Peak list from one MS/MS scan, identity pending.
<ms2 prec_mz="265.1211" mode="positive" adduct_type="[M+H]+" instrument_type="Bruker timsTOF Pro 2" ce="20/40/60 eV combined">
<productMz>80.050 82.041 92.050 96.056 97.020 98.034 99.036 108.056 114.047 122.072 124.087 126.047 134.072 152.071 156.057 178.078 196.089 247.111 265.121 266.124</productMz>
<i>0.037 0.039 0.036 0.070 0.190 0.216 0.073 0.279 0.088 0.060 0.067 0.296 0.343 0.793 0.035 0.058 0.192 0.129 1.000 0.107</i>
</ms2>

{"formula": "C11H13FN6O", "smiles": "Fc1cnc(NCC2CCC(c3ncn[nH]3)O2)nc1"}
